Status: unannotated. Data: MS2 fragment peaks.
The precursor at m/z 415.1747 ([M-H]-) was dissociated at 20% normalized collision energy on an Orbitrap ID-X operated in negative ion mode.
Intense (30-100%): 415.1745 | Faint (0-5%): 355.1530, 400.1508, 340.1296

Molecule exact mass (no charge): 416.1835. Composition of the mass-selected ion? C23H27O7-. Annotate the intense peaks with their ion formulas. 400.1508 C22H24O7-; 355.1530 C21H23O5-. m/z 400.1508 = C22H24O7-. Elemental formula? C23H28O7. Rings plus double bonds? 10. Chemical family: Lipids and lipid-like molecules > Steroids and steroid derivatives. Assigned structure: COC(=O)C1(C)C(=O)C=CC2(C)c3c(O)cc(C(C)C)cc3C(O)C(OC(C)=O)C12.
